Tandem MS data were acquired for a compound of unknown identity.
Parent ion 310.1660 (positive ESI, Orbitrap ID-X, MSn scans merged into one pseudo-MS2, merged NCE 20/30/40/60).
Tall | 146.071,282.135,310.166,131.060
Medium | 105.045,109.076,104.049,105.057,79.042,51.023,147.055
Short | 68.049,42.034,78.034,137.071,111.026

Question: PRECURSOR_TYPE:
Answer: [M+H]+
Question: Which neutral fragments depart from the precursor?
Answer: C2H4 (ethylene) to 282.135
Question: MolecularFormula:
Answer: C17H19N5O
Question: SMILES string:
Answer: Cc1nn(C)cc1Cc1nc(C2(c3ccncc3)CCC2)no1
